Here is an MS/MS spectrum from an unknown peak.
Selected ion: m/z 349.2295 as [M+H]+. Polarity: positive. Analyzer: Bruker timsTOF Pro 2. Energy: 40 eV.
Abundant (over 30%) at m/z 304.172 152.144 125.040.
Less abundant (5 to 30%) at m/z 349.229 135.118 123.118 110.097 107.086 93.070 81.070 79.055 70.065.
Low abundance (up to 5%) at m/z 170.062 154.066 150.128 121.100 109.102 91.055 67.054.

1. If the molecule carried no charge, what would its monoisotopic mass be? 348.2213
2. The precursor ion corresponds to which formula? C20H30FN2O2+
3. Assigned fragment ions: 304.172 C18H23FNO2+, 152.144 C10H18N+, 125.040 C7H6FO+
4. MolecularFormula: C20H29FN2O2
5. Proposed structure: CN(C)C1CCC2(CC1)CCN(C(=O)Cc1ccc(O)c(F)c1)CC2
